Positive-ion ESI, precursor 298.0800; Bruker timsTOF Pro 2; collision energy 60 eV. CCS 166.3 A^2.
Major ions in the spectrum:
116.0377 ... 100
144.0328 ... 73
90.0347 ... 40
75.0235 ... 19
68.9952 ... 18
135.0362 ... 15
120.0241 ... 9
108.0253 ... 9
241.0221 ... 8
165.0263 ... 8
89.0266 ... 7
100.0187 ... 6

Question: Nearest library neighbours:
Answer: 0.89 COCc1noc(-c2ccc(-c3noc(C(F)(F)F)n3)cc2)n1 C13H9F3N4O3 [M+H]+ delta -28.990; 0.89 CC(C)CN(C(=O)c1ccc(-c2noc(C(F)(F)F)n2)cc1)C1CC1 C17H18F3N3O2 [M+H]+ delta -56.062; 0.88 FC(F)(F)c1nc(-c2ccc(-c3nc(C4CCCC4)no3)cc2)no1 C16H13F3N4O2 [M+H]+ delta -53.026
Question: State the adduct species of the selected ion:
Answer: [M+H]+
Question: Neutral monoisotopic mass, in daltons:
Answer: 297.0725
Question: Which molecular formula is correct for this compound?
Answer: C13H10F3N3O2
Question: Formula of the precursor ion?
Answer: C13H11F3N3O2+
Question: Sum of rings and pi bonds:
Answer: 9
Question: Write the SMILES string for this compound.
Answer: O=C(c1ccc(-c2noc(C(F)(F)F)n2)cc1)N1CCC1
